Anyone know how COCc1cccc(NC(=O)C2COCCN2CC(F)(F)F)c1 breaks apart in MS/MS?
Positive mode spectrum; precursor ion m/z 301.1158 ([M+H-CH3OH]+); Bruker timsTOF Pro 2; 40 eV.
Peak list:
**above 30% of base peak** 138.0521 [C5H7F3N+] 168.0642 [C6H9F3NO+] 110.0215 [C3H3F3N+]
**5-30%** 91.0360 [C4H5F2+] 132.0456 85.0523 [C4H7NO+] 106.0670 166.0467 140.0305 68.0494 [C4H6N+] 112.0384 [C5H6NO2+] 91.0569
